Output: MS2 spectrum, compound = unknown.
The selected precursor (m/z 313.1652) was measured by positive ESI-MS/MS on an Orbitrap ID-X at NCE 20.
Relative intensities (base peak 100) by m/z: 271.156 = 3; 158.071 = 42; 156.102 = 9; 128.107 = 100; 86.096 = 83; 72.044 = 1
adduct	[M+H]+
neutral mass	312.1586
precursor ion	C17H21N4O2+
fragments	158.071 C9H8N3+; 128.107 C7H14NO+; 86.096 C5H12N+
formula	C17H20N4O2
rdbe	10
groups	amide; benzene ring; indole
smiles	CC(C)CC(NC(C)=O)c1nc(-c2ccc3[nH]ccc3c2)no1
